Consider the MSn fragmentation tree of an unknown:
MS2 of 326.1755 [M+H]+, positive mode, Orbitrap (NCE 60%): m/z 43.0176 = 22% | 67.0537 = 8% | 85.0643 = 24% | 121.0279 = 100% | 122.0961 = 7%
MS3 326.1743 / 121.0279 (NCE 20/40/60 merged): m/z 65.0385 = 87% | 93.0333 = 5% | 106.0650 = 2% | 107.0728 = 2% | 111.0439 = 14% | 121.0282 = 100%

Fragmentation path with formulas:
C20H24NO3+, minus C13H19NO gives C7H5O2+
1. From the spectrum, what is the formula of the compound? C20H23NO3
2. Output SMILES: Cc1cccc(C)c1NC(=O)c1ccc(OCC2CCCO2)cc1
